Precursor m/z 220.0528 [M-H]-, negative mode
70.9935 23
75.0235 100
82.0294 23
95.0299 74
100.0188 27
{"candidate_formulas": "C10H8FN3O2 (+0.1 ppm), C11H12NO2P (-2.2 ppm), C12H12ClNO (-3.0 ppm); 6 CHNOPSFCl formulas within 5 ppm", "formula": "C10H8FN3O2", "rdbe": "8", "smiles": "O=C(O)c1cn(Cc2cccc(F)c2)nn1", "instrument": "Orbitrap ID-X", "collision_energy": "60% (normalized)"}
